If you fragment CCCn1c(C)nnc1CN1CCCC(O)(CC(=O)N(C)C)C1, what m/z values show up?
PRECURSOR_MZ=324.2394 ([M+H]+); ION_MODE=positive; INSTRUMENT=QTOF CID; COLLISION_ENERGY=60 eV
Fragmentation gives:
72.0444 55 = C3H6NO+
96.0810 82 = C6H10N+
108.0812 45 = C7H10N+
110.0969 23 = C7H12N+
112.0760 100 = C6H10NO+
136.0761 88 = C8H10NO+
138.0915 28 = C8H12NO+
152.1070 31 = C9H14NO+
